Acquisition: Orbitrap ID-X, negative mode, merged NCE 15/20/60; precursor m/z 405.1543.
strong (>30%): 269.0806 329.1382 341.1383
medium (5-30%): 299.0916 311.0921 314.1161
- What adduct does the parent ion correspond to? [M+HCOO]-
- Assigned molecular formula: C20H24O6
- Compound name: Dihydrodehydrodiconiferyl alcohol
- SMILES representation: COc1cc(C2Oc3c(OC)cc(CCCO)cc3C2CO)ccc1O
- Source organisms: Santalum album, Eucommia ulmoides, Vitex rotundifolia, among others
